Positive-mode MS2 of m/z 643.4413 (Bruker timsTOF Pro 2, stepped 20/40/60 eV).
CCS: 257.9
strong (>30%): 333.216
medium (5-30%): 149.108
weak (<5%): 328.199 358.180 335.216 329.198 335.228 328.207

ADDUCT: [2M+Na]+
NEUTRAL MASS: 310.2256
FORMULA: C17H30N2O3
RDBE: 4
GROUPS: amide, tertiary amine, morpholine, pyrrolidine
SMILES: CC1CN(C(=O)CCC2CCCCO2)CC1N1CCOCC1
